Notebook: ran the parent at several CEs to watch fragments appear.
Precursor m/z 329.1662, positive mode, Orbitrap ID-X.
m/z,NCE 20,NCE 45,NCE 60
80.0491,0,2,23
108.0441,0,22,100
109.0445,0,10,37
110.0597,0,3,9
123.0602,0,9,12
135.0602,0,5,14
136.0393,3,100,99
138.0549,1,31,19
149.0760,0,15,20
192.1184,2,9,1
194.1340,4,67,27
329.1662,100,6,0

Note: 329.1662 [C19H22FN2O2+] is the top peak at low CE, replaced by 108.0441 [C6H6NO+] once the energy is high.
Which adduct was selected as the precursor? [M+H]+. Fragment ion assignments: 194.1340 C12H17FN+, 149.0760 C10H10F+, 138.0549 C7H8NO2+, 136.0393 C7H6NO2+, 135.0602 C9H8F+, 123.0602 C8H8F+, 109.0445 C7H6F+, 108.0441 C6H6NO+. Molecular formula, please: C19H21FN2O2. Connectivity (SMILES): Cc1cc(=O)[nH]cc1C(=O)N1CCCC(c2ccc(F)cc2)CC1.
